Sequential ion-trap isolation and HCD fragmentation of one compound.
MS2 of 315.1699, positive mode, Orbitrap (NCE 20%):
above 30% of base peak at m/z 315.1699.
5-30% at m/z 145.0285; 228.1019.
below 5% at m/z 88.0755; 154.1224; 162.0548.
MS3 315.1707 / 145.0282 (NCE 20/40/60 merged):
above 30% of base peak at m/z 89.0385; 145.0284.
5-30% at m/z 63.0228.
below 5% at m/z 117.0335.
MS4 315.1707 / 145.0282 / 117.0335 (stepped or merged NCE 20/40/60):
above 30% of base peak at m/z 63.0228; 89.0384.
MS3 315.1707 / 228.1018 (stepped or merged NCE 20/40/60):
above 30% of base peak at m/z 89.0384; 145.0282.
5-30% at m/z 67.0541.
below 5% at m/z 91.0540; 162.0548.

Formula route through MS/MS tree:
C18H23N2O3+, minus C9H18N2O gives C9H5O2+, minus CO gives C8H5O+
C18H23N2O3+, minus C4H9NO gives C14H14NO2+
Question: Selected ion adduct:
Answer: [M+H]+
Question: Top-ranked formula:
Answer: C18H22N2O3
Question: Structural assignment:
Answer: O=C(NCC1(N2CCOCC2)CCC1)c1cc2ccccc2o1
